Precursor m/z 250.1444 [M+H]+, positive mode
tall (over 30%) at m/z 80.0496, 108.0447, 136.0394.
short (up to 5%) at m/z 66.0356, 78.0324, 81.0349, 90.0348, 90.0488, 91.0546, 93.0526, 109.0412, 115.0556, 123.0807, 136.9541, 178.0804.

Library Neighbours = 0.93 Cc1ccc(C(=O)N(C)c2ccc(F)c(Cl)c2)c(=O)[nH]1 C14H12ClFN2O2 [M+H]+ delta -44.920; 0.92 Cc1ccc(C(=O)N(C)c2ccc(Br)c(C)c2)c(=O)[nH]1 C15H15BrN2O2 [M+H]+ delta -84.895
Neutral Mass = 249.1365
Candidate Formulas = C7H19N7OS (-0.2 ppm), C14H19NO3 (+2.5 ppm), C8H20N5O2P (+6.7 ppm); 8 CHNOPSFCl formulas within 10 ppm
Formula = C14H19NO3
Precursor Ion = C14H20NO3+
Smiles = Cc1ccc(C(=O)OCC2CCCCC2)c(=O)[nH]1
Instrument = Bruker timsTOF Pro 2
Collision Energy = 60 eV
Ccs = 161.7
